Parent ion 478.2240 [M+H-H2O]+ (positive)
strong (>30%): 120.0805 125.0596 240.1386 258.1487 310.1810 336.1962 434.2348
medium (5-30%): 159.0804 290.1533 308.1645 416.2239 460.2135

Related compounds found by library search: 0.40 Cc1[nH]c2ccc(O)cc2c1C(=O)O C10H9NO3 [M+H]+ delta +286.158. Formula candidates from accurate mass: C23H39F2NO4S2 (-3.2 ppm), C28H33NO7 (+3.2 ppm), C29H29F4N3 (-5.0 ppm); 107 CHNOPSFCl formulas within 5 ppm. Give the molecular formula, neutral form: C28H33NO7. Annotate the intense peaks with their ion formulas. 460.2135 C28H30NO5+; 434.2348 C27H32NO4+; 120.0805 C8H10N+. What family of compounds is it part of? Alkaloids and derivatives / Cytochalasans. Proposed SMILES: C12C=CCC(C)C(=O)C(C)(O)C=COC(=O)OC13C(=O)NC(Cc1ccccc1)C3C(C)C1(C)OC21. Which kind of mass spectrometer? Orbitrap ID-X. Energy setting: 20% (normalized).
